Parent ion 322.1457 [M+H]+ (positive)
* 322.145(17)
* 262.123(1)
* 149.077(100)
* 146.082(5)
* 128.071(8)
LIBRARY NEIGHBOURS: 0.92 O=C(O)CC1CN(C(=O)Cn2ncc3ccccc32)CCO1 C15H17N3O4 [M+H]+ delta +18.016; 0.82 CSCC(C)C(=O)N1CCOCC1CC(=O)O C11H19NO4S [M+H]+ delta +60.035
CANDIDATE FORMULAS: C17H20FNO4 (+2.5 ppm), C14H25Cl2N3O (+3.0 ppm), C13H25ClN3O2P (+3.5 ppm), C17H23NO3S (-4.5 ppm); 34 CHNOPSFCl formulas within 10 ppm
FORMULA: C17H20FNO4
FRAGMENTS: 149.077 C10H10F+, 146.082 C6H12NO3+, 128.071 C6H10NO2+
GROUPS: carboxylic acid, amide, benzene ring, morpholine, aryl fluoride
SMILES: O=C(O)CC1CN(C(=O)C2(c3cccc(F)c3)CCC2)CCO1
INSTRUMENT: Bruker timsTOF Pro 2
COLLISION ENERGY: 20 eV
CCS: 168.5
